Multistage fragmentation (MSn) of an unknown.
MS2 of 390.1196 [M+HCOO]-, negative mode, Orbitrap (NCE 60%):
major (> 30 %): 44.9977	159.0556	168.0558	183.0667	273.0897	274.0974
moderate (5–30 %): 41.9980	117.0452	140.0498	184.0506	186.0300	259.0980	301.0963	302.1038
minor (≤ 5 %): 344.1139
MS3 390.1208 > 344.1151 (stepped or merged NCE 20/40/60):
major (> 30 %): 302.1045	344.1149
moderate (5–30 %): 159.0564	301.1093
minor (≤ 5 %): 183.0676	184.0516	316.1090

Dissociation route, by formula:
C20H16N5O4- -(CH2O2)-> C19H14N5O2-
Composition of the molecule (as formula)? C19H15N5O2. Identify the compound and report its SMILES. c1(-c2cccc(NC(C)=O)c2)nc(-c2cccc(-c3ccn[nH]3)c2)no1. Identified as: N-(3-{3-[3-(1H-PYRAZOL-5-YL)PHENYL]-1,2,4-OXADIAZOL-5-YL}PHENYL)ACETAMIDE.
